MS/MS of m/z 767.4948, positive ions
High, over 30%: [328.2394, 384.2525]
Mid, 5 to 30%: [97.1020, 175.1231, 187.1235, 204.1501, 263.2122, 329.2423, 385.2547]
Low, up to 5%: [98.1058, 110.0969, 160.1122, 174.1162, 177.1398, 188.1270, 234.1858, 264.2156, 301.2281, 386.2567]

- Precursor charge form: [2M+H]+
- What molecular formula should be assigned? C20H29N7O
- Structural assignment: CC1(C(=O)NCC23CCCC2CN(c2ccc4nnnn4n2)C3)CCCCC1
- Instrument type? Bruker timsTOF Pro 2
- CE: 60 eV
- CCS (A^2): 279.4
